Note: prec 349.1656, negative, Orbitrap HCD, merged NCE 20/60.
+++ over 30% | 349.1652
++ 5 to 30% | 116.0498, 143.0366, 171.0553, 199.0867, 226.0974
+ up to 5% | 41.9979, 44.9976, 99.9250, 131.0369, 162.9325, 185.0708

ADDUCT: [M-H]-
FORMULA: C20H22N4O2
FRAGMENTS: 226.0974 C13H12N3O-; 199.0867 C12H11N2O-; 185.0708 C11H9N2O-; 171.0553 C10H7N2O-; 116.0498 C8H6N-; 41.9979 CNO-
DIAGNOSTIC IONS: 41.9979 = cyanate
NAME: 3-{4-[(6-METHOXYPYRIDIN-3-YL)METHYL]PIPERAZINE-1-CARBONYL}-1H-INDOLE
SMILES: C(=O)(c1c[nH]c2ccccc12)N1CCN(Cc2ccc(OC)nc2)CC1
